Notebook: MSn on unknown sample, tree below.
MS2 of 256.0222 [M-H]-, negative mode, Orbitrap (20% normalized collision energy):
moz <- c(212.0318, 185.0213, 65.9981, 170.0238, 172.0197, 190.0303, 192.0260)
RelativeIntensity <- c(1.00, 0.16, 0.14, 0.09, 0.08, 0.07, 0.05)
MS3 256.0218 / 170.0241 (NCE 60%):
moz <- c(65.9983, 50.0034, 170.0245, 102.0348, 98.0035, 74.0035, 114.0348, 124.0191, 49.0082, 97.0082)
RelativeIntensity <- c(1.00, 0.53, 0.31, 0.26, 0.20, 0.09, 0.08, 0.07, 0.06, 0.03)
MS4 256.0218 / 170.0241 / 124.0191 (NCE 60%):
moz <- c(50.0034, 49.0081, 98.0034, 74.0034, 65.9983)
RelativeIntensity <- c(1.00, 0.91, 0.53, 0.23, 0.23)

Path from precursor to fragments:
C11H5F3NO3-, minus CHF3O gives C10H4NO2-, minus CH2O2 gives C9H2N-
Formula: C11H6F3NO3
Smiles: O=C(O)c1cnoc1-c1ccccc1C(F)(F)F
